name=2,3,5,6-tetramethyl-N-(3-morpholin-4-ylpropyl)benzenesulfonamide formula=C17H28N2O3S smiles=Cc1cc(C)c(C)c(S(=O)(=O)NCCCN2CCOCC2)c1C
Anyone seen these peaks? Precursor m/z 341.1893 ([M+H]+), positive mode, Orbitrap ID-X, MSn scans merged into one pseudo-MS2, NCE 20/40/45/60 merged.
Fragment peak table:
mz <- c(65.038, 91.054, 100.076, 105.070, 121.065, 128.107, 133.101, 136.088)
intensity <- c(311, 611, 631, 482, 999, 856, 518, 588)
annotation <- c("C5H5+", NA, "C5H10NO+", NA, NA, "C7H14NO+", "C10H13+", NA)
